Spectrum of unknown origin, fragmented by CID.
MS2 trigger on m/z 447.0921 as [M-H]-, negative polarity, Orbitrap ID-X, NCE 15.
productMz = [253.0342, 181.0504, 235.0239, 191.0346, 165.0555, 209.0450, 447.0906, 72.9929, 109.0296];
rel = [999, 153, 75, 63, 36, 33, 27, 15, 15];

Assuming [M-H]-, what neutral mass results? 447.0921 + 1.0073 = 448.0994 Da.
5 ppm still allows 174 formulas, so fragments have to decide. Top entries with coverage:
C20H15F3N4O5 -0.2 ppm, 100%
C18H12N10O5 +0.4 ppm, 100%
C21H20O11 -2.6 ppm, 100%
Parsimony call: C21H20O11 (-2.6 ppm, RDBE 12) beats C18H12N10O5, which covers the fragments equally but needs more heteroatom kinds.
Product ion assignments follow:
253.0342 C11H9O7-, loss of C10H10O4
235.0239 C11H7O6-, loss of C10H12O5
209.0450 C10H9O5-, loss of C11H10O6
191.0346 C10H7O4-, loss of C11H12O7
181.0504 C9H9O4-, loss of C12H10O7
165.0555 C9H9O3-, loss of C12H10O8
Fragment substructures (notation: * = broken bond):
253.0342 *C(C(=O)O)C(O)(Cc1ccc(O)c(O)c1)C(=O)O
235.0239 *Oc1ccc(C=CC(=O)OC(*)C(=O)O)cc1O
191.0346 *OC(=O)C=Cc1ccc(OC)c(O)c1
Assigned: Cimicifugic acid B / C21H20O11 / COc1ccc(C=CC(=O)OC(C(=O)O)C(O)(Cc2ccc(O)c(O)c2)C(=O)O)cc1O
No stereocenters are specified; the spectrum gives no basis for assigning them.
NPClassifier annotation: Shikimates and Phenylpropanoids; Phenylpropanoids (C6-C3); Cinnamic acids and derivatives
Organism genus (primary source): Actaea
